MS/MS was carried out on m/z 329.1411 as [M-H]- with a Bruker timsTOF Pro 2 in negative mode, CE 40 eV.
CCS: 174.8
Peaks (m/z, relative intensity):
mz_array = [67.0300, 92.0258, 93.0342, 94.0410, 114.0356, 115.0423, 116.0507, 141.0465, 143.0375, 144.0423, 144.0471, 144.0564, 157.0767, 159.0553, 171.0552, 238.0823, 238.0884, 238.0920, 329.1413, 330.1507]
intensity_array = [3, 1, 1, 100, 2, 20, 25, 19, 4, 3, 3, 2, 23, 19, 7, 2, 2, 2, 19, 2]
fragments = 159.0553 C9H7N2O-; 157.0767 C10H9N2-; 116.0507 C8H6N-; 115.0423 C8H5N-; 94.0410 C4H4N3-
formula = C20H18N4O
groups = amide, benzene ring, indole, imidazole
smiles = N(Cc1nccn1Cc1ccccc1)C(=O)c1cccc2cc[nH]c12
